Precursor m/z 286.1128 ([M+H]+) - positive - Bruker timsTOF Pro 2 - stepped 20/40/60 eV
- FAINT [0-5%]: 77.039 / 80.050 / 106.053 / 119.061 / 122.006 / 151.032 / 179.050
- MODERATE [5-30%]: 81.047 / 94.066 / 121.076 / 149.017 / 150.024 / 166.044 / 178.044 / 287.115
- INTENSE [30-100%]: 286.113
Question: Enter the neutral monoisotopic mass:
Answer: 285.1048
Question: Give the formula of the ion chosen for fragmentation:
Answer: C14H16N5S+
Question: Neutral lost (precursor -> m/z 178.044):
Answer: C6H8N2
Question: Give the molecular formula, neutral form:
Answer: C14H15N5S
Question: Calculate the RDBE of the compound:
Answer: 10
Question: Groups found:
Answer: pyrrolidine; thiophene; pyrazole; pyrimidine
Question: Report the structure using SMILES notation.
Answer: Cc1csc2ncnc(N3CCCC3c3ccn[nH]3)c12
